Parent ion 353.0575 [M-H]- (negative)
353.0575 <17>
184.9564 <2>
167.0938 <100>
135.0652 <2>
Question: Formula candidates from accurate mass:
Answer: C15H16Cl2N4O2 (-0.7 ppm), C16H10F4N2O3 (+5.7 ppm), C15H19N2O2PS2 (+6.3 ppm); 141 CHNOPSFCl formulas within 10 ppm
Question: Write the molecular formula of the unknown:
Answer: C15H16Cl2N4O2
Question: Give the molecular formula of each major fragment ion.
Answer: 167.0938 C7H11N4O-
Question: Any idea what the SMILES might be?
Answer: c1(C2CN(C(=O)Cc3cccc(Cl)c3Cl)CC2OC)c[nH]nn1
Question: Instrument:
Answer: Bruker timsTOF Pro 2
Question: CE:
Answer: 20 eV
Question: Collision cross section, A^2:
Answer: 189.1
